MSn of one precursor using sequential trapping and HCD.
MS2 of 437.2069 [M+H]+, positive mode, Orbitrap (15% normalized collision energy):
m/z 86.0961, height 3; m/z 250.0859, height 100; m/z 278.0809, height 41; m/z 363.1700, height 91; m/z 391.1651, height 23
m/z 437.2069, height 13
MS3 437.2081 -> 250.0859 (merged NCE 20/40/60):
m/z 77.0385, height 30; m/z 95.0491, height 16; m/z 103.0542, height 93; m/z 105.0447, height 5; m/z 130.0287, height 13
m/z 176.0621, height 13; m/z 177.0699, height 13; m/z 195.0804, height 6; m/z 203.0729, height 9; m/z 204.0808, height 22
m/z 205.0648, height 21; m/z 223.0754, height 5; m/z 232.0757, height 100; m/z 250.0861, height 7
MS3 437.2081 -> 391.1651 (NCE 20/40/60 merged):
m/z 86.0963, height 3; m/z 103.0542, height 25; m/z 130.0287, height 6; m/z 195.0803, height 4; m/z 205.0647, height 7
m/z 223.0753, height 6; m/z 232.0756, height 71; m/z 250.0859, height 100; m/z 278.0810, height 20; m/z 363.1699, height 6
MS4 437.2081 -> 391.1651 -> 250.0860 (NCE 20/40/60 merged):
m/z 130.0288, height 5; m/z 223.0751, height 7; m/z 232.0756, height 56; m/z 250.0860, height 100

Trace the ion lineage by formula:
C25H29N2O5+ -(C9H17NO3)-> C16H12NO2+
C25H29N2O5+ -(C2H6O)-> C23H23N2O4+ -(C7H11NO2)-> C16H12NO2+
formula: C25H28N2O5
smiles: CCOC(=O)C(CC(C)C)NC(=O)C(Cc1ccccc1)N1C(=O)c2ccccc2C1=O
